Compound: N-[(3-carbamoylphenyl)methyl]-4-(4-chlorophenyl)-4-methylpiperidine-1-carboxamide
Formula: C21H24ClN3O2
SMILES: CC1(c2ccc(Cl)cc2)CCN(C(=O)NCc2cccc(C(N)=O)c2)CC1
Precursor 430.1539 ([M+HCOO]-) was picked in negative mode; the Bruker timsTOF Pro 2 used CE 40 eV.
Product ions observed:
147.055 [36], 157.041 [21], 175.051 [100], 384.149 [21]
Collision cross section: 200.7
